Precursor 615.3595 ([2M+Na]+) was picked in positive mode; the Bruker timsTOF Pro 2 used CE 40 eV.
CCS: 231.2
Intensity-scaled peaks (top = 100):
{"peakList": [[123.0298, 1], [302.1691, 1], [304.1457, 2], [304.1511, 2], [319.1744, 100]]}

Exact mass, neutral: 296.1848
What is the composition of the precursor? C28H48N8NaO6+
What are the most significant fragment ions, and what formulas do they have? 319.1744 C14H24N4NaO3+
Peak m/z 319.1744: C14H24N4NaO3+
Elemental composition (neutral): C14H24N4O3
Rings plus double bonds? 5
Which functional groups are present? amide, alcohol, methoxy, tertiary amine, piperidine, pyrazole
2D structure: COc1c(CN2CCCC(O)(CC(N)=O)C2)c(C)nn1C
Annotated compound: 2-{3-hydroxy-1-[(5-methoxy-1,3-dimethyl-1H-pyrazol-4-yl)methyl]piperidin-3-yl}acetamide
